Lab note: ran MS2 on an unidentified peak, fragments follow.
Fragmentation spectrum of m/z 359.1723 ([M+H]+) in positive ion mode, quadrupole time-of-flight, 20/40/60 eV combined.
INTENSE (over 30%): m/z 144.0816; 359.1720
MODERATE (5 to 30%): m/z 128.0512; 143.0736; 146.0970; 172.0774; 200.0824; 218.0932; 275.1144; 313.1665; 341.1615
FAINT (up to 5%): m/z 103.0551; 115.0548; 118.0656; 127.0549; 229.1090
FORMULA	C18H22N4O4
SMILES	Cc1c(CC(=O)N(CC(=O)O)C2CCOCC2)nnn1-c1ccccc1
